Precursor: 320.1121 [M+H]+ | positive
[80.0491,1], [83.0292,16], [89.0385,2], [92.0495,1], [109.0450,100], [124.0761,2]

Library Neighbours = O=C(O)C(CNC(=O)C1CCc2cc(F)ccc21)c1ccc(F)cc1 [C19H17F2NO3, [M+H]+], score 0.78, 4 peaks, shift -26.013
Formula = C17H18FNO2S
Precursor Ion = C17H19FNO2S+
Diagnostic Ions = 109.0450 = fluorobenzyl
Groups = amide, methoxy, thioether, benzene ring, aryl fluoride
Smiles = COc1ccccc1NC(=O)C(C)SCc1ccccc1F
Name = 2-{[(2-fluorophenyl)methyl]sulfanyl}-N-(2-methoxyphenyl)propanamide
Instrument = Bruker timsTOF Pro 2
Collision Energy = 60 eV
Ccs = 165.0
